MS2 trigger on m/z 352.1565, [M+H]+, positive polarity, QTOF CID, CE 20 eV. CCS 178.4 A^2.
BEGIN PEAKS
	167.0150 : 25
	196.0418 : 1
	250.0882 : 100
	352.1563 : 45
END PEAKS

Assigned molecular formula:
C18H22FNO5
Fragment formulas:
250.0882 C13H13FNO3+; 167.0150 C8H4FO3+
Can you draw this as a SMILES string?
O=C(O)c1ccc(C(=O)N2CCC(OCC3CCOC3)CC2)c(F)c1
